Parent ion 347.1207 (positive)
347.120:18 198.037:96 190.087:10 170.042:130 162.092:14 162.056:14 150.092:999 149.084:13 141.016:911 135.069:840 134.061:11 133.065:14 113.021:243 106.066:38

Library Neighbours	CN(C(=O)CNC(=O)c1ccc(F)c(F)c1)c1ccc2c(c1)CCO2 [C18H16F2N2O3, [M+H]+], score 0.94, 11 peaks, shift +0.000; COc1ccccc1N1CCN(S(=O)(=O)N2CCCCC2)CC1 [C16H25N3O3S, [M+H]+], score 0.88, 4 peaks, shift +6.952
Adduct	[M+H]+
Candidate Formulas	C18H16F2N2O3 (+1.5 ppm), C8H14F4N8O3 (+2.7 ppm), C17H21ClF2O3 (-3.8 ppm), C15H26Cl2F2S (+9.8 ppm); 88 CHNOPSFCl formulas within 10 ppm
Formula	C18H16F2N2O3
Fragments	198.037 C9H6F2NO2+; 170.042 C8H6F2NO+; 141.016 C7H3F2O+; 113.021 C6H3F2+
Groups	amide, benzene ring, aryl fluoride
Smiles	CN(C(=O)CNC(=O)c1cc(F)cc(F)c1)c1ccc2c(c1)CCO2
Name	2-[(3,5-difluorophenyl)formamido]-N-(2,3-dihydro-1-benzofuran-5-yl)-N-methylacetamide
Instrument	Bruker timsTOF Pro 2
Collision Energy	stepped 20/40/60 eV
Ccs	183.2
